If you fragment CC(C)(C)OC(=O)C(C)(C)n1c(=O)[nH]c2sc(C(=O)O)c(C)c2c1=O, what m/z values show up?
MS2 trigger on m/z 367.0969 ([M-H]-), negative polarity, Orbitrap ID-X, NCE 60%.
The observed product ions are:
41.998 / 11 <CNO->, 57.034 / 4 <C3H5O->, 65.998 / 7, 70.996 / 3, 136.009 / 9 <C6H4N2S->, 138.001 / 9, 179.999 / 5, 181.007 / 100 <C7H5N2O2S->, 202.134 / 29, 223.054 / 26 <C10H11N2O2S->, 224.997 / 31 <C8H5N2O4S->, 237.072 / 2, 267.043 / 3 <C11H11N2O4S->
